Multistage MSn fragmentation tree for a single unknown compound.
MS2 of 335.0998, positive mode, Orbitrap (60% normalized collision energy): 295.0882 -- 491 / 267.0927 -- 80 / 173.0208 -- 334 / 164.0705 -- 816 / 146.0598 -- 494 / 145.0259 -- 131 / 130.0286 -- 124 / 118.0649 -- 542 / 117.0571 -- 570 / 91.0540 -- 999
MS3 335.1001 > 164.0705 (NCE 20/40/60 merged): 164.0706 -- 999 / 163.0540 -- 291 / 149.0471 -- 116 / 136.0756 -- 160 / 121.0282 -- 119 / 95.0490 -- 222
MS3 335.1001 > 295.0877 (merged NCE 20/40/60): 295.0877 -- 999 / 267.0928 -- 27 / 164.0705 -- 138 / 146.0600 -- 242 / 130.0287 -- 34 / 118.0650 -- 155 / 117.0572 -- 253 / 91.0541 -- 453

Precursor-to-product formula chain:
C17H14F3N2O2+ -(F2H2)-> C17H12FN2O2+
1. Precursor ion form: [M+H]+
2. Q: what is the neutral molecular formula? C17H13F3N2O2
3. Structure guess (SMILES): CN1C(=O)Cc2cc(NC(=O)c3ccccc3C(F)(F)F)ccc21
